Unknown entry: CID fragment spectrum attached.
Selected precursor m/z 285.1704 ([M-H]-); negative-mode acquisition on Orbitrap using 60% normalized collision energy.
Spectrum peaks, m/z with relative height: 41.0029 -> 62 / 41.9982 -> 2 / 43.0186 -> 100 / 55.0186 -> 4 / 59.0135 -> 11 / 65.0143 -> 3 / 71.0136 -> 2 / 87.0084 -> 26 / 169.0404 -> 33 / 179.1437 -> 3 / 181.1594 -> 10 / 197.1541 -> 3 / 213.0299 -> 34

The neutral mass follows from [M-H]- as 285.1704 + 1.0073 = 286.1777 Da.
Against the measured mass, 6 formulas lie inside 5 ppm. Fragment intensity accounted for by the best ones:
C9H19FN10 -0.5 ppm, 1%
C15H26O5 -1.2 ppm, 76%
C16H27FOS +3.5 ppm, 61%
C8H23FN6O4 +4.2 ppm, 39%
With C15H26O5, the peak at m/z 87.0084 becomes C3H3O3-; with C16H27FOS it stays unassigned.
Given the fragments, C15H26O5 is the most plausible formula (-1.2 ppm; RDBE 3).
Major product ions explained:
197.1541 C12H21O2-, loss of C3H4O3
181.1594 C12H21O-, loss of C3H4O4
179.1437 C12H19O-, loss of C3H6O4
87.0084 C3H3O3-, loss of C12H22O2
59.0135 C2H3O2-, loss of C13H22O3; acetate or sugar cross-ring ion
55.0186 C3H3O-, loss of C12H22O4
43.0186 C2H3O-, loss of C13H22O4
41.0029 C2HO-, loss of C13H24O4
Final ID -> C(C=C)CCCCCCCC(C(=O)O)C(O)CC(=O)O | C15H26O5
What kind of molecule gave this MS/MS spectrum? Lipids and lipid-like molecules > Fatty Acyls > Fatty acids and conjugates
